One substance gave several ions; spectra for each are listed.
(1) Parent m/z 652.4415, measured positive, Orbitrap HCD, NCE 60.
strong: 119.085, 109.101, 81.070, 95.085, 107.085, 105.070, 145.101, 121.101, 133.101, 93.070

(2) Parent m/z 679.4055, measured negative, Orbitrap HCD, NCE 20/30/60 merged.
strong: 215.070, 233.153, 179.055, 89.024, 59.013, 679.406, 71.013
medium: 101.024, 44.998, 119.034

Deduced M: 634.4077 from 652.4415 as [M+NH4]+; 634.4073 from 679.4055 as [M+HCOO]-.
formula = C36H58O9
fragments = from the [M+HCOO]- precursor, 233.153 C15H21O2-; 179.055 C6H11O6-; 89.024 C3H5O3-; 71.013 C3H3O2-; 59.013 C2H3O2-
class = Steroids and steroid derivatives / Cucurbitacins
smiles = CC(CC=CC(C)(C)O)C1CCC2(C)C3C(OC4OC(CO)C(O)C(O)C4O)C=C4C(CCC(O)C4(C)C)C3(C=O)CCC12C
name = Momordicoside L
main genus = Momordica
